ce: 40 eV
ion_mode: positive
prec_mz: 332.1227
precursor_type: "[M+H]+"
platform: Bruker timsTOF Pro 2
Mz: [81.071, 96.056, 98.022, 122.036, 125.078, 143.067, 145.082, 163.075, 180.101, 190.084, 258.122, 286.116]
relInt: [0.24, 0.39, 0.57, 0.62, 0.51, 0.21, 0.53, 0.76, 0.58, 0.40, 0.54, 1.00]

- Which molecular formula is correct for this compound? C14H16F3N3O3
- Neutral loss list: CH2O2 (formic acid (or H2O + CO)) to 286.116
- Does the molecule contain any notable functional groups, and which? carboxylic acid, amide, trifluoromethyl
- What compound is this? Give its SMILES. n1cc(C(=O)O)ncc1C(=O)NC(C1CCCCC1)C(F)(F)F
